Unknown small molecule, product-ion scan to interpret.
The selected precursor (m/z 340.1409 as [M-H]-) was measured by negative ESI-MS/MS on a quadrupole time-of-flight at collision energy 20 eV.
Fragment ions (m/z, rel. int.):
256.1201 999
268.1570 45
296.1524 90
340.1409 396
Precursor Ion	C17H18N5O3-
Neutral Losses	CO2 (carbon dioxide) to 296.1524
Formula	C17H19N5O3
Rdbe	11
Smiles	O=C(O)c1ccc(C(=O)N2CCCC(c3nncn3C3CC3)C2)nc1
Name	6-[3-(4-cyclopropyl-4H-1,2,4-triazol-3-yl)piperidine-1-carbonyl]pyridine-3-carboxylic acid
